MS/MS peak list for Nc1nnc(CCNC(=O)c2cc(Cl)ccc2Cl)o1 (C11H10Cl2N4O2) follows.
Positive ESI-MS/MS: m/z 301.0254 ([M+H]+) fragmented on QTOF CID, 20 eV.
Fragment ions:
strong (>30%): 112.051
medium (5-30%): 301.026 189.982 172.956
weak (<5%): 283.015 95.024
